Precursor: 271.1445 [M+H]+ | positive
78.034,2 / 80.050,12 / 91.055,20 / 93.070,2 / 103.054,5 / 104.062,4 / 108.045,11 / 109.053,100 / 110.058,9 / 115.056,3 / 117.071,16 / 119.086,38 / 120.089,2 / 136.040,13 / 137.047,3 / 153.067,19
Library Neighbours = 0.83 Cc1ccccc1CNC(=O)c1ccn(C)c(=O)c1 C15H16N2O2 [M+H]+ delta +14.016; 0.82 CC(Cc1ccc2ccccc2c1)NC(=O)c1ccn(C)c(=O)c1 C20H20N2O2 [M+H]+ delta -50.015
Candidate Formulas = C7H20FN6O2P (+1.1 ppm), C16H18N2O2 (+1.5 ppm), C8H22N4O4S (+3.9 ppm), C9H15FN8O (+7.2 ppm), C11H24FO4P (-8.9 ppm); 20 CHNOPSFCl formulas within 10 ppm
Formula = C16H18N2O2
Smiles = Cc1ccccc1CCNC(=O)c1ccn(C)c(=O)c1
Instrument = Bruker timsTOF Pro 2
Collision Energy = 40 eV
Ccs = 163.8
